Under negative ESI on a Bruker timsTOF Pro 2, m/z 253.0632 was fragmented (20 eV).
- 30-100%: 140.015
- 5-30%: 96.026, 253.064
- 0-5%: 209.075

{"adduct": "[M-H]-", "formula": "C11H11FN2O4", "smiles": "O=C(O)C1COCCN1C(=O)c1cncc(F)c1"}
